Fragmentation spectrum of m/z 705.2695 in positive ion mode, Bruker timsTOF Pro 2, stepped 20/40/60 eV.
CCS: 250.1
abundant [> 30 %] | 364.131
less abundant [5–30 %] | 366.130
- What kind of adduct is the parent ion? [2M+Na]+
- Give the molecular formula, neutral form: C15H23N3O4S
- Unsaturation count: 6
